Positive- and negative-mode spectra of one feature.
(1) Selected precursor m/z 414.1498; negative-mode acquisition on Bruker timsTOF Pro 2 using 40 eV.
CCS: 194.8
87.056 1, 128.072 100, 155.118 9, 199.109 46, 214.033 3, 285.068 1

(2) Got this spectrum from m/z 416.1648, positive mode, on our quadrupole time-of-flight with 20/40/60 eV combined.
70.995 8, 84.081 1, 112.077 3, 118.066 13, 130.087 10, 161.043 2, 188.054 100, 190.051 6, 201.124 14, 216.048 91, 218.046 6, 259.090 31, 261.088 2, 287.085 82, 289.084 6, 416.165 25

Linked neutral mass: 415.1571 from 414.1498 as [M-H]-; 415.1575 from 416.1648 as [M+H]+
Q: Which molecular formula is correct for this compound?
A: C21H25N3O4S
Q: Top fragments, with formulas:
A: from the [M-H]- precursor, 199.109 C9H15N2O3-; 155.118 C8H15N2O-; 128.072 C6H10NO2-
Q: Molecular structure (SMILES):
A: c1cc(C)ccc1-c1nc(CC(=O)N(C)CC(=O)N2CCC(C(=O)O)CC2)cs1
Q: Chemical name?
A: 1-(2-{N-methyl-2-[2-(4-methylphenyl)-1,3-thiazol-4-yl]acetamido}acetyl)piperidine-4-carboxylic acid
